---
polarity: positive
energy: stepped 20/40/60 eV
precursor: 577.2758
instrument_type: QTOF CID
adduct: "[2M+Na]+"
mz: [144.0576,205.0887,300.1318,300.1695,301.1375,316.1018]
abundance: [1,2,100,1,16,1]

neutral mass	277.1426
formula	C14H19N3O3
fragments	300.1318 C14H19N3NaO3+
rdbe	7
groups	amide; methoxy; pyridine; pyrrolidine
name	(2S,4S)-1-(5-ethylpyridine-3-carbonyl)-4-methoxypyrrolidine-2-carboxamide
smiles	CCc1cncc(C(=O)N2CC(OC)CC2C(N)=O)c1
